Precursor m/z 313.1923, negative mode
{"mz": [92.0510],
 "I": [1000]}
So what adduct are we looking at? [M-H]-
What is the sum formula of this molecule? C19H26N2O2
Top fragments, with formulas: 92.0510 C6H6N-
From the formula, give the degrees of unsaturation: 8
Candidate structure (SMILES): CC(CC(=O)Nc1ccccc1)NC1C2CCOC2C12CCC2
Name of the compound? 3-({4-oxaspiro[bicyclo[3.2.0]heptane-6,1'-cyclobutan]-7-yl}amino)-N-phenylbutanamide
Instrument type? Bruker timsTOF Pro 2
Collision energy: 60 eV
Collision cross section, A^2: 178.6
